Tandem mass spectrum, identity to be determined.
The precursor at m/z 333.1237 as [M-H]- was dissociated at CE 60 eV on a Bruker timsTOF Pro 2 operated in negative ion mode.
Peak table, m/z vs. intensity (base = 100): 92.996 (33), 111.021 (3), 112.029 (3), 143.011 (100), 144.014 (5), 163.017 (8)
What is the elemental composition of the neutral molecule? C15H18F4N2O2
Which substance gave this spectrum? 2-{[2-fluoro-5-(trifluoromethyl)phenyl]formamido}-2,4-dimethylpentanamide
Connectivity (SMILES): CC(C)CC(C)(NC(=O)c1cc(C(F)(F)F)ccc1F)C(N)=O
